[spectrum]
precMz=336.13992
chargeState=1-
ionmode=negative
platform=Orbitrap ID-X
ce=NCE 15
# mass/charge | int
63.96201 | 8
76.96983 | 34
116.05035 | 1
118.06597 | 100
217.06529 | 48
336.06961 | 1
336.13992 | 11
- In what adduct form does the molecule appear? [M-H]-
- State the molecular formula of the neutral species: C16H23N3O3S
- Annotated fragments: 217.06529 C8H13N2O3S-, 118.06597 C8H8N-, 76.96983 CHO2S-, 63.96201 O2S-
- Propose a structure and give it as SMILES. CS(=O)(=O)NCC1CCCCN1C(=O)N1CCc2ccccc21
